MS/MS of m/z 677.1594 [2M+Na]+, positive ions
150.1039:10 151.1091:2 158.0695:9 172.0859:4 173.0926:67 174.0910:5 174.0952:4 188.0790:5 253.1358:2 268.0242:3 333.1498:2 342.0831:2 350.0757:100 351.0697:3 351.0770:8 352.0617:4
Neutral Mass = 327.0853
Formula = C14H15F2N3O2S
Rdbe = 8
Smiles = O=S(=O)(Cc1nnc2n1CCCCC2)c1cc(F)ccc1F
Instrument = Bruker timsTOF Pro 2
Collision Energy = 60 eV
Ccs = 246.6
